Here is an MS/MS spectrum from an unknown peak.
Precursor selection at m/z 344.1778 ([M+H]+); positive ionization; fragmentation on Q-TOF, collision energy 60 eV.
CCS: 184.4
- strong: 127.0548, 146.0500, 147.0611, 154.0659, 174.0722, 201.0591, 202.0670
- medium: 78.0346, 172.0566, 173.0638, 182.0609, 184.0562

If [M+H]+ is correct, the neutral compound is 344.1778 - 1.0073 = 343.1705 Da.
How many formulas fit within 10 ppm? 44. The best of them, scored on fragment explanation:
C10H24F2N7O2P +2.4 ppm, 69%
C19H22FN3O2 +2.7 ppm, 92%
C9H20F3N9O2 +3.8 ppm, 78%
C24H22FN -9.0 ppm, 72%
Best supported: C19H22FN3O2, mass error +2.7 ppm, RDBE 10.
Subformula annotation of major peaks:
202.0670 C12H9FNO+, loss of C7H14N2O
201.0591 C12H8FNO+, loss of C7H15N2O
184.0562 C12H7FN+, loss of C7H16N2O2
174.0722 C11H9FN+, loss of C8H14N2O2
173.0638 C11H8FN+, loss of C8H15N2O2
172.0566 C11H7FN+, loss of C8H16N2O2
Everything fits N-{[2-(3-fluorophenoxy)pyridin-3-yl]methyl}-2-methylpiperidine-1-carboxamide, C19H22FN3O2, SMILES CC1CCCCN1C(=O)NCc1cccnc1Oc1cccc(F)c1.
